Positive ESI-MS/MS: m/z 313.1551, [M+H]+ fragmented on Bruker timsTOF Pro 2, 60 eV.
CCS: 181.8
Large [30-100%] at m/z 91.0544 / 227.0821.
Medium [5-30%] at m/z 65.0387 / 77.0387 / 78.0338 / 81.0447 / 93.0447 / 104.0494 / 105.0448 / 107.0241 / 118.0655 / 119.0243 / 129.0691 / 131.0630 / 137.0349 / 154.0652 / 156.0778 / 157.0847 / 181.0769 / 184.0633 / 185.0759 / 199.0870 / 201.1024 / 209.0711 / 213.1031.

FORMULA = C18H20N2O3
FRAGMENTS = 227.0821 C13H11N2O2+; 213.1031 C13H13N2O+; 137.0349 C6H5N2O2+; 119.0243 C6H3N2O+; 91.0544 C7H7+
SMILES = Cc1ccc(Oc2ccc(NC(=O)C3(CO)CCC3)cn2)cc1
